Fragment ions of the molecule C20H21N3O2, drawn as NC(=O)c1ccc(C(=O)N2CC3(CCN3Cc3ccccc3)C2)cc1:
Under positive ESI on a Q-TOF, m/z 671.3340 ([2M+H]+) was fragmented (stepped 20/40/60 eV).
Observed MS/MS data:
# m/e,Int.
91.054,0.39
120.081,0.34
148.039,0.02
160.113,0.02
172.112,0.13
217.095,0.03
217.102,0.05
336.171,1.00
